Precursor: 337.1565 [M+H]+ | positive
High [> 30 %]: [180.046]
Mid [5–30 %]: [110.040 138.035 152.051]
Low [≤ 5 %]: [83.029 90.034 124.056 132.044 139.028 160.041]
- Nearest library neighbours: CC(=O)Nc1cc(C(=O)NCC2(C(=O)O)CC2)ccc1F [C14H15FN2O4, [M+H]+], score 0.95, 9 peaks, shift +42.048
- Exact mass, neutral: 336.1485
- Candidate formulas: C17H21FN2O4 (+2.0 ppm), C16H26ClFO4 (-3.4 ppm), C13H20N8OS (+3.4 ppm), C17H24N2O3S (-4.6 ppm), C16H24F3O2P (+7.8 ppm); 51 CHNOPSFCl formulas within 10 ppm
- Molecular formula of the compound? C17H21FN2O4
- Assigned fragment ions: 180.046 C9H7FNO2+, 138.035 C7H5FNO+, 110.040 C6H5FN+
- Substructure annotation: ester, amide, benzene ring, aryl fluoride
- Structure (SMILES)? C1(N(CCC(=O)OCC)C(=O)c2ccc(F)c(NC(C)=O)c2)CC1
- State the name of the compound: ethyl 3-[N-cyclopropyl-1-(3-acetamido-4-fluorophenyl)formamido]propanoate
- MS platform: Bruker timsTOF Pro 2
- CE: 40 eV
- Collision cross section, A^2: 178.3
